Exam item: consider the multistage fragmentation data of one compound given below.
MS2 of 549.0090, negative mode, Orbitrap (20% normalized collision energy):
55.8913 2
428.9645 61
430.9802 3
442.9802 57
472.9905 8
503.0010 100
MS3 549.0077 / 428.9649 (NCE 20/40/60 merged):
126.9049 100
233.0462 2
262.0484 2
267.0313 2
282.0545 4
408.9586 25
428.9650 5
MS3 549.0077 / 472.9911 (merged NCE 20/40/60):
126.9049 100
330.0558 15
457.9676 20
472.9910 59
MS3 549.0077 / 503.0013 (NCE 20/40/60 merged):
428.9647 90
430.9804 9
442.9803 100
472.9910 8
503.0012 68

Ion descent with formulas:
C18H16F2IN4O6-, minus CH2O2 gives C17H14F2IN4O4-
{"adduct": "[M+HCOO]-", "formula": "C17H15F2IN4O4", "class": "Pyrido2,3-dpyrimidines", "smiles": "Fc1cc(I)ccc1Nc1c(F)c(=O)n(C)c2ncn(CC(O)CO)c(=O)c12"}
